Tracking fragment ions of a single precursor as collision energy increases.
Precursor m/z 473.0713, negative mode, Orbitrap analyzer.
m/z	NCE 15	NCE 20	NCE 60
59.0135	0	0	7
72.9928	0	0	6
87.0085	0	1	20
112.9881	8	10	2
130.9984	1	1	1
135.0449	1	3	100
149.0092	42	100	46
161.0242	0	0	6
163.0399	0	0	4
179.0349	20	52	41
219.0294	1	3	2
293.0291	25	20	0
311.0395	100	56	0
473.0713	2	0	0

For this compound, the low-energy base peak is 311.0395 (C13H11O9-) and the high-energy base peak is 135.0449 (C8H7O2-).
1. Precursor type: [M-H]-
2. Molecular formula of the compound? C22H18O12
3. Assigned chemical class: Carboxylic acids and derivatives / Tetracarboxylic acids and derivatives
4. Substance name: Chicoric acid
5. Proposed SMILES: O=C(C=Cc1ccc(O)c(O)c1)OC(C(=O)O)C(OC(=O)C=Cc1ccc(O)c(O)c1)C(=O)O
6. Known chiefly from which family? Asteraceae
